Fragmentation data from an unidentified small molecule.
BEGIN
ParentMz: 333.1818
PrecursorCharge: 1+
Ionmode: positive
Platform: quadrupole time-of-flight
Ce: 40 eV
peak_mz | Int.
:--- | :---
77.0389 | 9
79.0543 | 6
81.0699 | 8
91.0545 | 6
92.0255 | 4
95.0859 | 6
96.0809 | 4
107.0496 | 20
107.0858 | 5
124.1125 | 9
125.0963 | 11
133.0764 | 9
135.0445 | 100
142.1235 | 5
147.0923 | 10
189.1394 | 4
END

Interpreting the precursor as [M+H]+ gives M = 333.1818 - 1.0073, i.e. 332.1745 Da.
Considering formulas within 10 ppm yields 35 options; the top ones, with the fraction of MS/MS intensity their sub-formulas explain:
C18H24N2O4 +2.8 ppm, 100%
C12H25N6O3P +5.9 ppm, 100%
C11H21FN8O3 +7.4 ppm, 100%
Tied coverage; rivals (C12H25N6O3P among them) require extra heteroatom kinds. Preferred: C18H24N2O4, +2.8 ppm, RDBE 8.
Main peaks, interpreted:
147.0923 C9H11N2+, loss of C9H14O4
135.0445 C8H7O2+, loss of C10H18N2O2; methylenedioxybenzyl or methoxybenzoyl
133.0764 C8H9N2+, loss of C10H16O4
125.0963 C8H13O+, loss of C10H12N2O3
124.1125 C8H14N+, loss of C10H11NO4
107.0496 C7H7O+, loss of C11H18N2O3
77.0389 C6H5+, loss of C12H20N2O4; phenyl
Possible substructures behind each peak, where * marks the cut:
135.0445 *C(=O)c1cccc(OC)c1
125.0963 *C1(C)CCOC1C1CC1
107.0496 *c1cccc(OC)c1
77.0389 *c1cccc(*)c1
Assigned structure COc1cccc(C(=O)NCC(=O)NC2(C)CCOC2C2CC2)c1; molecular formula C18H24N2O4.
Configuration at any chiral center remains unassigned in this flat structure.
